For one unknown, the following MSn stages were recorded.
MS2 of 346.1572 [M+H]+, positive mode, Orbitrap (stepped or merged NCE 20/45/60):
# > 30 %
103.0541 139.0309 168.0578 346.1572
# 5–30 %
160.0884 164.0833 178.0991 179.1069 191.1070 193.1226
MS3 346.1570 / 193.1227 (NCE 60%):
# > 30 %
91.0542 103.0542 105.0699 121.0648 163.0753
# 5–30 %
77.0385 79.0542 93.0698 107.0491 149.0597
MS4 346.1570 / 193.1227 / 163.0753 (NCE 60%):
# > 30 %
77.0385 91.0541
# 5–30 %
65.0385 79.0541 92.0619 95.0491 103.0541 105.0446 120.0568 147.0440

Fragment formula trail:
C20H25ClNO2+, minus C8H8ClN gives C12H17O2+, minus C2H6 gives C10H11O2+
formula	C20H24ClNO2
smiles	COc1cc2c(cc1OC)C(C)N(CCc1ccc(Cl)cc1)CC2
